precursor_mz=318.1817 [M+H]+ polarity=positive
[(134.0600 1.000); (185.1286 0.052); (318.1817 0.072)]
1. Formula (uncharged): C17H23N3O3
2. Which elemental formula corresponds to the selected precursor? C17H24N3O3+
3. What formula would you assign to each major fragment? 185.1286 C9H17N2O2+; 134.0600 C8H8NO+
4. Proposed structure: CNc1ccccc1C(=O)N1CCN(C(=O)C2CCCO2)CC1
5. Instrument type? Orbitrap ID-X
6. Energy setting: 20% (normalized)
